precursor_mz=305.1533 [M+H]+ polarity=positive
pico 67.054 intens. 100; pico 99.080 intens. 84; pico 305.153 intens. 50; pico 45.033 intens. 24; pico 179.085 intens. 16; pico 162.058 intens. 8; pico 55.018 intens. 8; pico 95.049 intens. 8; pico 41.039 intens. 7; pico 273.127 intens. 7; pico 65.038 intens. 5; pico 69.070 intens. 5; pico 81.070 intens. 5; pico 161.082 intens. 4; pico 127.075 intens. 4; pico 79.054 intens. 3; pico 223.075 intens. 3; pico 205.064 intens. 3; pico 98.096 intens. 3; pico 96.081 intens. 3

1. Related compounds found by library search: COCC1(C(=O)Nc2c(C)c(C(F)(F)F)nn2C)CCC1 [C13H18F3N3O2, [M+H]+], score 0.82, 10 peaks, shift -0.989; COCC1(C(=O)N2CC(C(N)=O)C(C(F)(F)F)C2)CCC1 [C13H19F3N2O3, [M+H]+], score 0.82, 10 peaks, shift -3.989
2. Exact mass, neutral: 304.1457
3. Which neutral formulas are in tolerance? C13H24N2O4S (+1.1 ppm), C12H22FN4O2P (-1.4 ppm), C16H23F3S (-4.1 ppm); 15 CHNOPSFCl formulas within 5 ppm
4. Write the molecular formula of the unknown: C13H24N2O4S
5. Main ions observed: 179.085 C6H15N2O2S+, 162.058 C6H12NO2S+, 99.080 C6H11O+, 67.054 C5H7+, 45.033 C2H5O+
6. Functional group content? amide; methoxy; sulfonamide; pyrrolidine
7. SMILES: COCC1(C(=O)N2CC(C)C(CS(N)(=O)=O)C2)CCC1
8. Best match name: rac-[(3R,4R)-1-[1-(methoxymethyl)cyclobutanecarbonyl]-4-methylpyrrolidin-3-yl]methanesulfonamide
9. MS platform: Orbitrap ID-X, MSn scans merged into one pseudo-MS2
10. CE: stepped or merged NCE 20/30/40/60
